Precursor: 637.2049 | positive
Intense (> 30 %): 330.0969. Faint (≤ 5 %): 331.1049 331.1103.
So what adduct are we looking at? [2M+Na]+. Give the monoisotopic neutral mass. 307.1069. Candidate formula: C16H13N5O2. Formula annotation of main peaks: 330.0969 C16H13N5NaO2+. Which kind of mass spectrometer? Bruker timsTOF Pro 2. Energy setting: 20 eV. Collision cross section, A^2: 233.8.
